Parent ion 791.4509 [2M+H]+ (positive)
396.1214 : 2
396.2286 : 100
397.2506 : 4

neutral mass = 395.2209
formula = C23H29N3O3
instrument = Bruker timsTOF Pro 2
collision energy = 20 eV
ccs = 290.1
